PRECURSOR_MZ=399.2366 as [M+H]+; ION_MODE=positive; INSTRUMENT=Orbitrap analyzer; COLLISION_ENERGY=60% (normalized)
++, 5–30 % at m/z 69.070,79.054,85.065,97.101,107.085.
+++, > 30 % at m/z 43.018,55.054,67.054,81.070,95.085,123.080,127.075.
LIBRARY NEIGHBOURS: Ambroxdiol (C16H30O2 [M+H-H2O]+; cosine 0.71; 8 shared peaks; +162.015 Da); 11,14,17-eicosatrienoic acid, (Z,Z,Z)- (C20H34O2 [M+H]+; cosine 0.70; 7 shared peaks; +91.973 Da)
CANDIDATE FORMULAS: C20H37F3S2 (+1.1 ppm), C23H28F2N4 (+2.8 ppm), C21H34O7 (-2.8 ppm), C17H31ClN8O (-4.0 ppm); 30 CHNOPSFCl formulas within 5 ppm
FORMULA: C21H34O7
FRAGMENTS: 127.075 C7H11O2+, 123.080 C8H11O+, 95.085 C7H11+, 81.070 C6H9+, 79.054 C6H7+, 67.054 C5H7+, 55.054 C4H7+, 43.018 C2H3O+
SMILES: CCC(CC1CCC(C(C)C(=O)O)O1)OC(=O)C(C)C1CCC(CC(C)=O)O1
